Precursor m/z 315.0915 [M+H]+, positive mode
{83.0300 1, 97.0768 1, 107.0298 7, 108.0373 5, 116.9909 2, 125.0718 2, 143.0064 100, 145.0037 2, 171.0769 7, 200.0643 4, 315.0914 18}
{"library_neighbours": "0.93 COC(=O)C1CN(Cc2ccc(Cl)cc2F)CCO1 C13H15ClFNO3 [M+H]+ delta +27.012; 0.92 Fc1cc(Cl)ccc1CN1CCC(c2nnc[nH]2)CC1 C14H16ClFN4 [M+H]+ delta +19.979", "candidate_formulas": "C12H21ClFO4P (-2.5 ppm), C14H16ClFN2O3 (+2.8 ppm), C14H19Cl2F3 (+8.4 ppm), C8H19N4O5PS (+9.1 ppm), C11H16F2O8 (+9.2 ppm); 63 CHNOPSFCl formulas within 10 ppm", "formula": "C14H16ClFN2O3", "fragments": "200.0643 C10H12ClFN+, 171.0769 C7H11N2O3+, 143.0064 C7H5ClF+, 108.0373 C7H5F+, 107.0298 C7H4F+", "groups": "carboxylic acid; lactam; tertiary amine; benzene ring; aryl fluoride; aryl chloride", "smiles": "C1CC(N(C)Cc2ccc(F)cc2Cl)C(=O)N1CC(=O)O", "instrument": "Bruker timsTOF Pro 2", "collision_energy": "20/40/60 eV combined", "ccs": "167.3"}
